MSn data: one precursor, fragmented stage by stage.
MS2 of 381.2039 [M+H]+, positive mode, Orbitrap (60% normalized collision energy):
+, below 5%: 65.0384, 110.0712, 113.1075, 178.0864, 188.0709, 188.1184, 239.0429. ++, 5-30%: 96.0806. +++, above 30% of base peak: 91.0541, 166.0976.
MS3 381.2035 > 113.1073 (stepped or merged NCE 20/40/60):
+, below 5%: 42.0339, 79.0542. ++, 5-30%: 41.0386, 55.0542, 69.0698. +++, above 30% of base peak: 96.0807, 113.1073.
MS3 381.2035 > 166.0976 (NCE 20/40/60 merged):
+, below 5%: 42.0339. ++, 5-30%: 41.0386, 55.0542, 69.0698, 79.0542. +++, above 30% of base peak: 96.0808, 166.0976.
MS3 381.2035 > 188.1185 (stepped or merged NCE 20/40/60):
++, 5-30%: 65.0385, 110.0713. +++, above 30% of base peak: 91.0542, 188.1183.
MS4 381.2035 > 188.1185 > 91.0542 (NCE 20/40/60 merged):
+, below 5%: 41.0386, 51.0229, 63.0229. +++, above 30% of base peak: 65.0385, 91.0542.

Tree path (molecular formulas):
C20H25N6O2+ -(C12H13N3O)-> C8H12N3O+
C20H25N6O2+ -(C9H11N3O2)-> C11H14N3+ -(C4H7N3)-> C7H7+
Q: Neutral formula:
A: C20H24N6O2
Q: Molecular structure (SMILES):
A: C1CCCn2c(nn(CC(=O)Nc3cc(C)nn3Cc3ccccc3)c2=O)C1
